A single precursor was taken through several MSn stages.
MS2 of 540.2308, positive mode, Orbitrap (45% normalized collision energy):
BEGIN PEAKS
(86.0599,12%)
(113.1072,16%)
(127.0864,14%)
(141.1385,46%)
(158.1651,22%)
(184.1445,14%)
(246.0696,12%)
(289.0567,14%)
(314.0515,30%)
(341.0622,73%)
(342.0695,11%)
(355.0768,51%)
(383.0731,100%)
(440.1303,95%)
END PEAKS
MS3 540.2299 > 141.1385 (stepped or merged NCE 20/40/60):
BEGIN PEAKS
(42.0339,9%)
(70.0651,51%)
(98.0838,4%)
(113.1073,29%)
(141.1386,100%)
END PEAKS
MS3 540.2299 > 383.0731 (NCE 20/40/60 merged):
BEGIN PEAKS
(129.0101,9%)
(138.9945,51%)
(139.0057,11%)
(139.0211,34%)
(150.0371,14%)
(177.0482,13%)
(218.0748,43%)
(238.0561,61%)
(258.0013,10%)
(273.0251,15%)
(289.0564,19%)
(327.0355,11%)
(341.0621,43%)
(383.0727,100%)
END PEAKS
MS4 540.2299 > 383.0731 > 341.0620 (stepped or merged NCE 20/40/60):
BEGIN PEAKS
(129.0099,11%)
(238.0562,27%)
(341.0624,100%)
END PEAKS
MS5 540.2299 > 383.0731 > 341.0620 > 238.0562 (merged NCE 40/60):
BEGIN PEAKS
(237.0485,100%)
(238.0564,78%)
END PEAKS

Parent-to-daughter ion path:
C27H35ClN7OS+ -(C19H18ClN5OS)-> C8H17N2+
C27H35ClN7OS+ -(C8H19N3)-> C19H16ClN4OS+ -(C2H2O)-> C17H14ClN4S+
Anyone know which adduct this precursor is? [M+H]+. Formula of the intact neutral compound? C27H34ClN7OS. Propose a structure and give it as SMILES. Cc1sc2c(c1C)C(c1ccc(Cl)cc1)=NC(CC(=O)NCCCN1CCN(C)CC1)c1nnc(C)n1-2. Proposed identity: JQ-35, (S)-.
